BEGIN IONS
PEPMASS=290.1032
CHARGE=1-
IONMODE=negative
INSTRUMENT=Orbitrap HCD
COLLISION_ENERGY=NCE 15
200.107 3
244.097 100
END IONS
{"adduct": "[M+HCOO]-", "formula": "C14H15NO3", "neutral_losses": "CH2O2 (formic acid from the adduct) to 244.097", "groups": "carboxylic acid, amide, benzene ring", "smiles": "O=C(O)c1cccc(C(=O)NC2CC=CCC2)c1"}
